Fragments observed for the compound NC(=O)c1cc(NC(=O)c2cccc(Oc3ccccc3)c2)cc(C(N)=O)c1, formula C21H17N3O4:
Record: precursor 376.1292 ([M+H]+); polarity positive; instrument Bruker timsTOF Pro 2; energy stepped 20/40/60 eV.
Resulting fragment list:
s (30-100%): m/z 141.070 [C11H9+],197.060 [C13H9O2+],359.103 [C21H15N2O4+]
m (5-30%): m/z 115.055,169.065 [C12H9O+],270.092 [C19H12NO+],376.129 [C21H18N3O4+]
w (0-5%): m/z 242.097 [C18H12N+]
Ion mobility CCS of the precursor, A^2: 207.4
